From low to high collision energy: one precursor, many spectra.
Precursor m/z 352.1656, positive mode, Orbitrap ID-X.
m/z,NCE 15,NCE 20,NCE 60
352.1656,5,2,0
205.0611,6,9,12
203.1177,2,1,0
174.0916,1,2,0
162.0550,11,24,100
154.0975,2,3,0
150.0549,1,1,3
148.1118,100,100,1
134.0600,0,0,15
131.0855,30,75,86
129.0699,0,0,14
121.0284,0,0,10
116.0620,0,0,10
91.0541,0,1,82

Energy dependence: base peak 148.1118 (C10H14N+) at low CE -> 162.0550 (C9H8NO2+) at high CE.
- Which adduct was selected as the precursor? [M+H]+
- Which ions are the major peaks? 205.0611 C10H9N2O3+; 162.0550 C9H8NO2+; 148.1118 C10H14N+; 134.0600 C8H8NO+; 131.0855 C10H11+; 129.0699 C10H9+; 116.0620 C9H8+; 91.0541 C7H7+
- Molecular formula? C20H21N3O3
- Suggested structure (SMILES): Cn1c(=O)oc2ccc(CNC(=O)NCC3CC3c3ccccc3)cc21
